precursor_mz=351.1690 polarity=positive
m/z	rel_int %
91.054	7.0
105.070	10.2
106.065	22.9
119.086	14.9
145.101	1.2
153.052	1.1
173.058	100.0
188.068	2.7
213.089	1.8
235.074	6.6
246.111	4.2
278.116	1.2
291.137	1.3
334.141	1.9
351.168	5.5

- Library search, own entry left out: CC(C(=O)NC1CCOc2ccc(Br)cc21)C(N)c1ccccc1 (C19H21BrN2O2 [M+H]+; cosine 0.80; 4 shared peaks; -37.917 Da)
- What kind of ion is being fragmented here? [M+H]+
- What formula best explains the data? C19H21F3N2O
- Top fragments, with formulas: 173.058 C9H8F3+; 119.086 C9H11+; 106.065 C7H8N+; 105.070 C8H9+; 91.054 C7H7+
- Output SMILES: CC(NC(=O)C(C)C(N)c1ccccc1)c1cccc(C(F)(F)F)c1
- MS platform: Bruker timsTOF Pro 2
- Energy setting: 20 eV
- Collision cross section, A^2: 183.7
